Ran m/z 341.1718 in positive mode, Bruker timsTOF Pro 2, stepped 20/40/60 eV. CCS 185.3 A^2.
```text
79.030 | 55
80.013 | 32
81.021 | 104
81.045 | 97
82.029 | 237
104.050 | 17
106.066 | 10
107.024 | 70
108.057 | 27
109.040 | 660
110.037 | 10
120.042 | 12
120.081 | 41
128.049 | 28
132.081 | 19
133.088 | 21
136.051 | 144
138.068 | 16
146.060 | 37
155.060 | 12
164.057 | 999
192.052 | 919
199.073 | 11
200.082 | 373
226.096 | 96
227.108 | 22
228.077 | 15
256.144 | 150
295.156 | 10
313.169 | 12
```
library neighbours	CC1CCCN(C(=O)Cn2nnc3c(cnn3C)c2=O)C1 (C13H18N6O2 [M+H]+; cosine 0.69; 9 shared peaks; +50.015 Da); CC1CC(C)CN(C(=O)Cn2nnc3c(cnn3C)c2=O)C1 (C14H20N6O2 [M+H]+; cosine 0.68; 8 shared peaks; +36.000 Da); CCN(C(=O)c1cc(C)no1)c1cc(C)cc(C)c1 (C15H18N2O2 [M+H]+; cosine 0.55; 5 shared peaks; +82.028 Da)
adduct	[M+H]+
formula	C17H20N6O2
fragments	192.052 C7H6N5O2+; 164.057 C6H6N5O+; 146.060 C9H8NO+; 120.081 C8H10N+
name	N-[4-(butan-2-yl)phenyl]-2-{7-methyl-4-oxo-3H,4H,7H-pyrazolo[3,4-d][1,2,3]triazin-3-yl}acetamide
smiles	CCC(C)c1ccc(NC(=O)Cn2nnc3c(cnn3C)c2=O)cc1
